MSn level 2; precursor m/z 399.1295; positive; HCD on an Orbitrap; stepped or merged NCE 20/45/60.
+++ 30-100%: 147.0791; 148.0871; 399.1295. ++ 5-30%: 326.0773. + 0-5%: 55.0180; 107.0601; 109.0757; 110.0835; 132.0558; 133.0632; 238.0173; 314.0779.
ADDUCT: [M+H]+
FORMULA: C17H20F2N4O3S
GROUPS: amide; sulfonamide; benzene ring; imidazole; aryl fluoride
SMILES: CCC(=O)NCc1nc2c(n1C)CN(S(=O)(=O)c1ccc(F)cc1F)CC2
NAME: N-{[5-(2,4-DIFLUOROBENZENESULFONYL)-3-METHYL-3H,4H,5H,6H,7H-IMIDAZO[4,5-C]PYRIDIN-2-YL]METHYL}PROPANAMIDE
